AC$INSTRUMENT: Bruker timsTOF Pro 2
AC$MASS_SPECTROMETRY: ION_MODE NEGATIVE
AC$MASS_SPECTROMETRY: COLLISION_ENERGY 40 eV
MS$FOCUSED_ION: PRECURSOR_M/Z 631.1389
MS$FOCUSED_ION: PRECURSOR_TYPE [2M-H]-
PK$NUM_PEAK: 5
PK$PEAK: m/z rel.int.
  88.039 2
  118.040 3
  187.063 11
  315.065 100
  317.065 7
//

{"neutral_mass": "316.0727", "precursor_ion": "C30H25Cl2N8O4-", "fragments": "315.065 C15H12ClN4O2-, 187.063 C9H7N4O-", "formula": "C15H13ClN4O2", "rdbe": "11", "groups": "amide, phenol, nitrile, benzene ring, pyridine, aryl chloride", "smiles": "N#Cc1ccc(NCCNC(=O)c2cc(O)ccc2Cl)nc1"}
